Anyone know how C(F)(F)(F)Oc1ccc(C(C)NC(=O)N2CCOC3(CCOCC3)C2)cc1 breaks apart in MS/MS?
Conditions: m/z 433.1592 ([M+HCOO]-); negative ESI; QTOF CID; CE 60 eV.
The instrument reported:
{69.0344|0.35 = C4H5O-,84.9915|1.00 = CF3O-,96.0813|0.05 = C6H10N-,126.0928|0.04 = C7H12NO-,161.0168|0.08,161.0215|0.30,161.0280|0.05}
